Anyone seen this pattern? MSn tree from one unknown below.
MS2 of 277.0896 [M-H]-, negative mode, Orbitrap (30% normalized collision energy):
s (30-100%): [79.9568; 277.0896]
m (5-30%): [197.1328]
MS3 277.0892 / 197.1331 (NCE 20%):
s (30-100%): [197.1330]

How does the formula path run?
C15H17O3S-, minus O3S gives C15H17-
Q: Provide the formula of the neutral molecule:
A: C15H18O3S
Q: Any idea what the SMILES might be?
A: Cc1cc(S(=O)(=O)O)c2c(C)ccc(C(C)C)cc1-2
Q: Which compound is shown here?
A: Gualenic acid
